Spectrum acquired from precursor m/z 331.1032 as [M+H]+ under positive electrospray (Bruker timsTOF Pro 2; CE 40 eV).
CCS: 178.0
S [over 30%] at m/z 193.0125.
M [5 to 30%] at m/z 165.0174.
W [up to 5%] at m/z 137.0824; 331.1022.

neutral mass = 330.0951
candidate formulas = C16H15FN4OS (+2.6 ppm), C8H11F5N8O (-5.1 ppm), C13H19N2O6P (-6.5 ppm), C13H11FN8O2 (-9.0 ppm), C10H20ClFN4O3S (+9.3 ppm); 74 CHNOPSFCl formulas within 10 ppm
formula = C16H15FN4OS
fragments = 193.0125 C10H6FOS+, 165.0174 C9H6FS+
smiles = Cc1c(C(=O)N2CCn3c(C)nnc3C2)sc2cccc(F)c12
